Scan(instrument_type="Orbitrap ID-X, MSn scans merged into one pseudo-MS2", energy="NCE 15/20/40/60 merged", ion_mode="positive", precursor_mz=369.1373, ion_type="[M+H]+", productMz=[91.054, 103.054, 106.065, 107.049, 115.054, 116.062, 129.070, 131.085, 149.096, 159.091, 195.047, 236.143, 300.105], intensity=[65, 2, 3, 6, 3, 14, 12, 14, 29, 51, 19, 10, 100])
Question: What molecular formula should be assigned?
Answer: C19H20N4O2S
Question: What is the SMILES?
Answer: O=S(=O)(Nc1ccc(Cn2cncn2)cc1)c1ccc2c(c1)CCCC2
Question: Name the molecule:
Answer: N-{4-[(1H-1,2,4-TRIAZOL-1-YL)METHYL]PHENYL}-5,6,7,8-TETRAHYDRONAPHTHALENE-2-SULFONAMIDE
